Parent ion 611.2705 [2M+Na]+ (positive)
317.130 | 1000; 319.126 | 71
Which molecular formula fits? C15H22N2O2S. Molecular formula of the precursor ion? C30H44N4NaO4S2+. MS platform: Bruker timsTOF Pro 2. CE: 20 eV. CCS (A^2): 240.8.
